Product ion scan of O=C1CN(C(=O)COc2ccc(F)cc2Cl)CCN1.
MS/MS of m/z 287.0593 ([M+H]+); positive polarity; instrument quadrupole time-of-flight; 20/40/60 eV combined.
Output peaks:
m/e           Relative %
---------------------------
71.060        19
85.052        29
85.076        13
99.056        100
100.063       29
113.071       11
142.074       42
159.001       17
230.038       70
259.065       24
287.060       38
Collision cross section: 163.3
